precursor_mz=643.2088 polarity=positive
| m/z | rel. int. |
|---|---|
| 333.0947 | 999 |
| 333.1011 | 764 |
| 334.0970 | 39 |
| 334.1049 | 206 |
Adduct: [2M+Na]+
Formula: C13H18N4O3S
Smiles: Cn1cc(C2CN(S(=O)(=O)CC3(C#N)CC3)CCO2)cn1
Instrument: Bruker timsTOF Pro 2
Collision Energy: 40 eV
Ccs: 236.2
